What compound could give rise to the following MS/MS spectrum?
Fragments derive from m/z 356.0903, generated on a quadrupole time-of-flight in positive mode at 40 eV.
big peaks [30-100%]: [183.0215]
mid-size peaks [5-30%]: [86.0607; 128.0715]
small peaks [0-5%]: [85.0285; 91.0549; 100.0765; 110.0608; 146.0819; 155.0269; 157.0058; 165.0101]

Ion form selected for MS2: [M+H]+. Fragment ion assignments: 183.0215 C9H8ClO2+; 128.0715 C6H10NO2+; 86.0607 C4H8NO+. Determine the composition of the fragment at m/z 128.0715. C6H10NO2+. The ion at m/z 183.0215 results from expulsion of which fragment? C7H11NO4. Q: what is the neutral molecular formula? C16H18ClNO6. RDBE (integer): 8. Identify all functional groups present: carboxylic acid, amide, benzene ring, morpholine, aryl chloride. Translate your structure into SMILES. O=C(O)CC1CN(C(=O)Cc2cc(Cl)c3c(c2)OCCO3)CCO1. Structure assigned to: 2-{4-[2-(8-chloro-2,3-dihydro-1,4-benzodioxin-6-yl)acetyl]morpholin-2-yl}acetic acid.
